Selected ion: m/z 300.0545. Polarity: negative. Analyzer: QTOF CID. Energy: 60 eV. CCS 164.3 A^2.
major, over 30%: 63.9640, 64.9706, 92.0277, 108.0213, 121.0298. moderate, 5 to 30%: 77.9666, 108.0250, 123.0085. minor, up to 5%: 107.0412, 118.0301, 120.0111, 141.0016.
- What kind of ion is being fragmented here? [M-H]-
- What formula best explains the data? C12H15NO6S
- Proposed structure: S(=O)(=O)(c1ccc(OC)cc1OC)N1CC(C(=O)O)C1
- Name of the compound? 1-(2,4-dimethoxybenzenesulfonyl)azetidine-3-carboxylic acid
